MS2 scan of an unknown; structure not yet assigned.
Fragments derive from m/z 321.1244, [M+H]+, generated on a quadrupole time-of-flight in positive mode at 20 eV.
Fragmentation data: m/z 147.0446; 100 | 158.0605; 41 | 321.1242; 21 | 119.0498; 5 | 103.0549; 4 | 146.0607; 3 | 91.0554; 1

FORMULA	C19H16N2O3
SMILES	O=C(NCc1ncc(-c2ccccc2)o1)c1ccc2c(c1)COC2
